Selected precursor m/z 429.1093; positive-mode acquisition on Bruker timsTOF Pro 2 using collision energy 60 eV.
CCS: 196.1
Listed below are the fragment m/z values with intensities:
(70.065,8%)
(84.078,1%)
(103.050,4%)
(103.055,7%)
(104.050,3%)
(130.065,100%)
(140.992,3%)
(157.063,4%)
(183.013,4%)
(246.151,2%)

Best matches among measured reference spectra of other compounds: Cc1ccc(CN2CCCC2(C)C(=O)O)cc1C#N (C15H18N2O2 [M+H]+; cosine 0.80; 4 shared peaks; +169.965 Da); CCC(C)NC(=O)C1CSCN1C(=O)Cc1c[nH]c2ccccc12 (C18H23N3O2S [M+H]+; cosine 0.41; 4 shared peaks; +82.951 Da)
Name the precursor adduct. [M+Na]+
From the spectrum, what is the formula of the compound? C22H19ClN4O2
Moieties: amide; benzene ring; indole; aryl chloride
Structure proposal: c1ccc2c(CC(=O)N(Cc3nnc(-c4ccccc4Cl)o3)C3CC3)c[nH]c2c1
